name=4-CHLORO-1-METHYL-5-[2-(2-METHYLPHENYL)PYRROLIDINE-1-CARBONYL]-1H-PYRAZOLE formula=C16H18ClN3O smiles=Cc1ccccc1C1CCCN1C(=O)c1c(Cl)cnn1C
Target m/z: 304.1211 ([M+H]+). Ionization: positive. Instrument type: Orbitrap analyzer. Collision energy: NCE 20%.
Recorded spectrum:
Medium, 5–30 %: 172.0273 | Strong, > 30 %: 143.0006 145.1011 212.0587 304.1215
